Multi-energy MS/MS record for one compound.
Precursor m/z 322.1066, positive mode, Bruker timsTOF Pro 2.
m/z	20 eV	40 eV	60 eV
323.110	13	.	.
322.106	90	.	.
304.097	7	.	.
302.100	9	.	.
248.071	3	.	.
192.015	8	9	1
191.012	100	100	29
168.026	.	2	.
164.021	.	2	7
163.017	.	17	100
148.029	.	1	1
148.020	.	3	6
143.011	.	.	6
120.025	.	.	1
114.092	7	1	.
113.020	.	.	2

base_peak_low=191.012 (C8H3F4O+); base_peak_high=163.017 (C7H3F4+)
Question: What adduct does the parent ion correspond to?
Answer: [M+H]+
Question: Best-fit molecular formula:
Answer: C14H15F4NO3
Question: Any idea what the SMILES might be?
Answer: CC1COC(CO)CN1C(=O)c1ccc(F)cc1C(F)(F)F
